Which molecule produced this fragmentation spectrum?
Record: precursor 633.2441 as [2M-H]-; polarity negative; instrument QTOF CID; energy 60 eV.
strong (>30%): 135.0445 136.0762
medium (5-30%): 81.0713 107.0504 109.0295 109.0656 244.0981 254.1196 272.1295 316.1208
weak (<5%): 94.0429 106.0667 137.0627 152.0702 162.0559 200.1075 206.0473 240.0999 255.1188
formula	C17H19NO5
smiles	CCc1oc(C(=O)Nc2cc(COC)cc(C(=O)O)c2)cc1C
name	3-(5-ethyl-4-methylfuran-2-amido)-5-(methoxymethyl)benzoic acid
